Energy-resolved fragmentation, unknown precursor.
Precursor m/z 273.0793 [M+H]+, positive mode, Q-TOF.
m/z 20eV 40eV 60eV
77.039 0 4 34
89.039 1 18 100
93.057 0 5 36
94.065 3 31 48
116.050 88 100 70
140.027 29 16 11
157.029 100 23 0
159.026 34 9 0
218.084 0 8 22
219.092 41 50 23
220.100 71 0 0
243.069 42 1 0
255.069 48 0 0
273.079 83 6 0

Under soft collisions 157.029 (C7H8ClNO+) leads; under hard collisions 89.039 (C7H5+) leads.
Write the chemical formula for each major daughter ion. 255.069 C15H12ClN2+, 243.069 C14H12ClN2+, 220.100 C15H12N2+, 219.092 C15H11N2+, 218.084 C15H10N2+, 157.029 C7H8ClNO+, 140.027 C7H7ClN+, 116.050 C8H6N+
Determine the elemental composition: C15H13ClN2O
Canonical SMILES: c1(Cl)ccc(CO)cc1NCc1ccccc1C#N
